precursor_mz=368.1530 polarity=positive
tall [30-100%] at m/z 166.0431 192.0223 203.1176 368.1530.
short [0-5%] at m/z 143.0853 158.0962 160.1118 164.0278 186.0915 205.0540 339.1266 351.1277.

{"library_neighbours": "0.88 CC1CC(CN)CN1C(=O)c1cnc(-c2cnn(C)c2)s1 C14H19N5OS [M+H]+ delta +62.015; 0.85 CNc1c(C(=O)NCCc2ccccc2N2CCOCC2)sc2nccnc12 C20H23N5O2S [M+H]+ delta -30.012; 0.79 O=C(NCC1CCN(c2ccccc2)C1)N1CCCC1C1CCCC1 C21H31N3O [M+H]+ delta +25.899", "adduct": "[M+H]+", "candidate_formulas": "C16H19F2N5O3 (+0.3 ppm), C19H21N5OS (-2.6 ppm), C13H20F3N5O4 (-2.8 ppm), C15H23F2NO7 (+4.0 ppm); 36 CHNOPSFCl formulas within 5 ppm", "formula": "C19H21N5OS", "fragments": "203.1176 C12H15N2O+; 192.0223 C8H6N3OS+; 166.0431 C7H8N3S+", "groups": "amide; primary amine; benzene ring; pyrrolidine; pyrazole; thiazole", "smiles": "Cn1cc(-c2ncc(C(=O)N3CC(CN)C(c4ccccc4)C3)s2)cn1", "instrument": "Orbitrap ID-X", "collision_energy": "NCE 20%"}
